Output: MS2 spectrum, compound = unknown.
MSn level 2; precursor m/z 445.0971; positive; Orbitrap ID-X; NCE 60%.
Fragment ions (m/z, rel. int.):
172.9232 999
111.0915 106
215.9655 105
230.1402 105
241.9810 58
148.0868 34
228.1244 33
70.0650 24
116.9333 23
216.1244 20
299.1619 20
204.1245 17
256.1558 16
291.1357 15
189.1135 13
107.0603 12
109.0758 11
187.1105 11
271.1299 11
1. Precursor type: [M+H]+
2. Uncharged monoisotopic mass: 444.0909
3. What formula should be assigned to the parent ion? C19H22BrN6O2+
4. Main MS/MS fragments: 215.9655 C7H7BrNO2+, 172.9232 C5H2BrO2+, 111.0915 C6H11N2+
5. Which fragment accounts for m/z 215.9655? C7H7BrNO2+
6. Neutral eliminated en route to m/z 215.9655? C12H15N5
7. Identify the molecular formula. C19H21BrN6O2
8. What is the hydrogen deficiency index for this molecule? 12
9. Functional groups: amide, piperazine, furan, pyrazole, aryl bromide
10. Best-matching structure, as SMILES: Cc1nn(-c2ccc(N3CCN(C(=O)c4ccc(Br)o4)CC3)nn2)c(C)c1C
